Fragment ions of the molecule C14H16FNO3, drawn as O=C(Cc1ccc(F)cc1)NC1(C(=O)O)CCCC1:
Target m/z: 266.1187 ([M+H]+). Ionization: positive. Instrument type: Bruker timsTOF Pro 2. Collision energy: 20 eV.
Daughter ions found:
m/z = 84.081 rel = 100 ion = C5H10N+
m/z = 109.045 rel = 27 ion = C7H6F+
m/z = 130.087 rel = 59 ion = C6H12NO2+
m/z = 220.114 rel = 39 ion = C13H15FNO+
